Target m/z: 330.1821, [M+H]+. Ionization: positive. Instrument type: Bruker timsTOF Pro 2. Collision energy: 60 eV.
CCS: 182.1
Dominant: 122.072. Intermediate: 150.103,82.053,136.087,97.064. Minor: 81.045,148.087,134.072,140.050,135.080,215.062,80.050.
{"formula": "C18H23N3O3", "name": "methyl 3-[(2,5-dimethylphenoxy)methyl]-5H,6H,7H,8H,9H-[1,2,4]triazolo[4,3-a]azepine-7-carboxylate", "smiles": "COC(=O)C1CCc2nnc(COc3cc(C)ccc3C)n2CC1"}
